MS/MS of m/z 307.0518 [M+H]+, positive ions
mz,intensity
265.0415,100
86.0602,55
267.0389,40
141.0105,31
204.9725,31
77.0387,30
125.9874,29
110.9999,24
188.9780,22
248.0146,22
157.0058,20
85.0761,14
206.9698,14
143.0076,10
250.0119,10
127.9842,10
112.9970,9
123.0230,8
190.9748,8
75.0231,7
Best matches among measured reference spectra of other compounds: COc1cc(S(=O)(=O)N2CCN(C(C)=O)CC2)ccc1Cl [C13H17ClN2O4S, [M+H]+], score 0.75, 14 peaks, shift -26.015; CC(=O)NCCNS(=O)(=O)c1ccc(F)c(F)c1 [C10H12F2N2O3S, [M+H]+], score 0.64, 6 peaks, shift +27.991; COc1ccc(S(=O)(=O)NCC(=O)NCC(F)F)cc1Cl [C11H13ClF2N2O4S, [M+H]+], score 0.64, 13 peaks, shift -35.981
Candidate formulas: C11H15ClN2O4S (+1.4 ppm), C9H17ClF2N2OS2 (+2.1 ppm), C14H14ClF3S (-3.8 ppm); 83 CHNOPSFCl formulas within 10 ppm
Formula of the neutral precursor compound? C11H15ClN2O4S
Fragment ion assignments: 265.0415 C9H14ClN2O3S+; 248.0146 C9H11ClNO3S+; 204.9725 C7H6ClO3S+; 188.9780 C7H6ClO2S+; 141.0105 C7H6ClO+; 110.9999 C6H4Cl+; 86.0602 C4H8NO+; 77.0387 C6H5+
Diagnostic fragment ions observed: 77.0387 = phenyl
Predicted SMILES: COc1ccc(S(=O)(=O)NCCNC(C)=O)cc1Cl
MS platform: Bruker timsTOF Pro 2
Which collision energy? 20/40/60 eV combined
CCS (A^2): 169.0
